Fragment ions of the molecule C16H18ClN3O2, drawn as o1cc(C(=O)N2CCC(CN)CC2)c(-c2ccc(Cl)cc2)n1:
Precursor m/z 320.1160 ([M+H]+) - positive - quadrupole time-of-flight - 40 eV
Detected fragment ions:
178.006 , 100 | 98.097 , 53 | 150.011 , 40 | 206.001 , 9 | 111.001 , 7 | 123.000 , 3
CCS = 171.6
